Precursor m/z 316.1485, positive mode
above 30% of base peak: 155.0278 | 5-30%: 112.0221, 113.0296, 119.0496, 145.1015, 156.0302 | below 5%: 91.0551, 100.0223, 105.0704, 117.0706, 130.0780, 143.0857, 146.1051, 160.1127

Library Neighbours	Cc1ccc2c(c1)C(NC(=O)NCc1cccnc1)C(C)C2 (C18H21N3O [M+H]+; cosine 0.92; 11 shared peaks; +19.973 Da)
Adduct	[M+H]+
Candidate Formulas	C17H21N3OS (+2.2 ppm), C16H23ClFNO2 (+3.5 ppm), C9H25N5O3S2 (+4.3 ppm), C8H20F2N7O2P (+8.9 ppm); 36 CHNOPSFCl formulas within 10 ppm
Formula	C17H21N3OS
Fragments	155.0278 C6H7N2OS+; 145.1015 C11H13+; 113.0296 C5H7NS+; 112.0221 C5H6NS+; 105.0704 C8H9+; 100.0223 C4H6NS+
Smiles	c1(C)ncc(CNC(=O)N2CCC(c3ccccc3C)C2)s1
Instrument	Bruker timsTOF Pro 2
Collision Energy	40 eV
Ccs	183.6
